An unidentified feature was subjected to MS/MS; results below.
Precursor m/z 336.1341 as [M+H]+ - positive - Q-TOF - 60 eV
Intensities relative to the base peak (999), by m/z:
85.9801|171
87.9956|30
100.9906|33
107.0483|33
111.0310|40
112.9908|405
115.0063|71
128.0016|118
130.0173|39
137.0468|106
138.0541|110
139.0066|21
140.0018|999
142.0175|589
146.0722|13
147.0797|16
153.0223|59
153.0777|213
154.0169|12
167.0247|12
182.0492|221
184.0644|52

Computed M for [M+H]+: 336.1341 - 1.0073 = 335.1268
Taking C14H18ClN7O from the 59 candidates at 10 ppm (+2.1 ppm error, RDBE 9).
Diagnostic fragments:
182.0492 C8H9ClN3+, loss of C6H10N4O
153.0777 C6H9N4O+, loss of C8H10ClN3
142.0175 C5H5ClN3+, loss of C9H14N4O
140.0018 C5H3ClN3+, loss of C9H16N4O
128.0016 C4H3ClN3+, loss of C10H16N4O
115.0063 C4H4ClN2+, loss of C10H15N5O
112.9908 C4H2ClN2+, loss of C10H17N5O
The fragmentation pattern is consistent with n1cc(Cl)c(C(=O)Nc2nnc(C(C)C)[nH]2)nc1N1CCCC1, formula C14H18ClN7O.
